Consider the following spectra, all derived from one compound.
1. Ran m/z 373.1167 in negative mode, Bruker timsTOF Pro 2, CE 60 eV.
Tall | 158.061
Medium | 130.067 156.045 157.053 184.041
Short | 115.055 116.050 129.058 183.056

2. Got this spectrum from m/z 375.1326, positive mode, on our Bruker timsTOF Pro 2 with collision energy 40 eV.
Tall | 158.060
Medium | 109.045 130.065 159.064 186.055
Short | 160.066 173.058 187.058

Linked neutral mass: 374.1240 from 373.1167 as [M-H]-, 374.1253 from 375.1326 as [M+H]+
Give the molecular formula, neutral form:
C20H17F3N2O2
Write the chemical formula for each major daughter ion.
from the [M+H]+ precursor, 186.055 C11H8NO2+; 173.058 C9H8F3+; 158.060 C10H8NO+; 130.065 C9H8N+
What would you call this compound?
2-(2-oxo-1,2-dihydroquinolin-3-yl)-N-(3,3,3-trifluoro-1-phenylpropyl)acetamide
Structure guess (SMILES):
c1(=O)[nH]c2ccccc2cc1CC(=O)NC(CC(F)(F)F)c1ccccc1
